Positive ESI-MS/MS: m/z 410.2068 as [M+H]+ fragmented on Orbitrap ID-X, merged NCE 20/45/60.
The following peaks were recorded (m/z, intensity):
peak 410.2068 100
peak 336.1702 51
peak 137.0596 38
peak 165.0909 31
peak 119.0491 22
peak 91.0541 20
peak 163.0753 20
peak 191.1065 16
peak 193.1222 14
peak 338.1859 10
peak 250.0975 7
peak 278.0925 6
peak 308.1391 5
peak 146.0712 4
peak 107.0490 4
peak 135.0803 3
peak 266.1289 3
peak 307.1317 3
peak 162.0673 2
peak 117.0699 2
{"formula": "C23H27N3O4", "fragments": "336.1702 C20H22N3O2+, 165.0909 C10H13O2+, 137.0596 C8H9O2+", "diagnostic_ions": "107.0490 = hydroxybenzyl, 91.0541 = benzyl/tropylium", "groups": "ester; benzene ring; pyrimidine", "smiles": "O(CC)c1cc(CCNc2nc(C(=O)OCC)nc3ccccc23)ccc1OCC"}
